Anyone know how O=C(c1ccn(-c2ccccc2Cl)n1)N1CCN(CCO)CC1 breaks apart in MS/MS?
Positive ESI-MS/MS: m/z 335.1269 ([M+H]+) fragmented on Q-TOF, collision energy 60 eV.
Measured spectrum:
{"MZ": [205.0171, 204.0323, 170.0478, 150.0111, 142.0531, 141.0454, 138.0107, 115.0418, 114.0340, 110.9997],
 "rel": [500, 96, 56, 82, 999, 143, 32, 163, 143, 86]}
CCS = 182.6
